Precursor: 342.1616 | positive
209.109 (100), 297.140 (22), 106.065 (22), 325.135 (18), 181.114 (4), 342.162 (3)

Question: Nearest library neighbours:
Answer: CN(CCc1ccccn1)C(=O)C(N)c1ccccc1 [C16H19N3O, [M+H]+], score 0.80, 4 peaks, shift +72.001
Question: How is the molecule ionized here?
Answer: [M+H]+
Question: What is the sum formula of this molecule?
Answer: C19H20FN3O2
Question: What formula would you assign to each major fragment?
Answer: 325.135 C19H18FN2O2+, 297.140 C18H18FN2O+, 209.109 C11H14FN2O+, 181.114 C10H14FN2+, 106.065 C7H8N+
Question: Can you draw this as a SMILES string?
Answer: c1ccc(N2CCC(N(C)C(=O)C(N)c3ccccc3)C2=O)c(F)c1
Question: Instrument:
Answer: Bruker timsTOF Pro 2
Question: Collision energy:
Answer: 20 eV
Question: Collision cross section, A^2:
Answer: 182.9
